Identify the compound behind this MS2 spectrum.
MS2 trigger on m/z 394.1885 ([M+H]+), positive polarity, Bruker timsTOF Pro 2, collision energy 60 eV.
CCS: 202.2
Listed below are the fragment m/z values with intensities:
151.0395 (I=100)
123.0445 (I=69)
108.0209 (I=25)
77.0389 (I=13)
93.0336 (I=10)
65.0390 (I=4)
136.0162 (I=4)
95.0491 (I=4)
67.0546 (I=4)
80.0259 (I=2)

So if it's [M+H]+, the molecule itself is 394.1885 - 1.0073 = 393.1812 Da.
Mass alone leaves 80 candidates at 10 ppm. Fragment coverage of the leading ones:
C18H24FN5O4 0.0 ppm, 100%
C19H28N3O4P -1.3 ppm, 100%
C20H28ClN3O3 -1.8 ppm, 100%
C21H23N5O3 +2.9 ppm, 100%
C15H25F2N5O5 -2.9 ppm, 100%
Fragment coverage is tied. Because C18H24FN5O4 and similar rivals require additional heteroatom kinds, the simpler C21H23N5O3 is chosen (+2.9 ppm; RDBE 13).
Given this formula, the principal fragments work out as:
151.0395 C8H7O3+, loss of C13H17N5
123.0445 C7H7O2+, loss of C14H17N5O
108.0209 C4H2N3O+, loss of C17H22N2O2
95.0491 C6H7O+, loss of C15H17N5O2
93.0336 C6H5O+, loss of C15H19N5O2
77.0389 C6H5+, loss of C15H19N5O3; phenyl
67.0546 C5H7+, loss of C16H17N5O3
65.0390 C5H5+, loss of C16H19N5O3
Annotation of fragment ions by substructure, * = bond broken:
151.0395 *Oc1cc(C(*)=O)ccc1OC
123.0445 *Oc1cc(*)ccc1OC
108.0209 *C(=O)Nc1ccnn1*
67.0546 *C1CCCC1
Conclusion: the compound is COc1ccc(C(=O)Nc2ccnn2-c2ccc(C)nn2)cc1OC1CCCC1, formula C21H23N5O3.
Caveat: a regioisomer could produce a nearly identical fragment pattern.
